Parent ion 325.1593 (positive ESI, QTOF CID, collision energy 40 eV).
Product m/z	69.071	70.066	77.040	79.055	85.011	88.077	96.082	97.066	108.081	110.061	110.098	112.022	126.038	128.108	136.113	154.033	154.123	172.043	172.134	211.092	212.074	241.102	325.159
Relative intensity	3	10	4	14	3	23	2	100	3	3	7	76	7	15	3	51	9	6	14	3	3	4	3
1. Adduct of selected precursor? [M+H]+
2. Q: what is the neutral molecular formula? C16H24N2O3S
3. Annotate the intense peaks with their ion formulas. 154.033 C7H8NOS+, 112.022 C5H6NS+, 97.066 C6H9O+
4. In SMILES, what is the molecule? Cc1ncsc1CCC(=O)N1CC(C)OC2(CCCOC2)C1
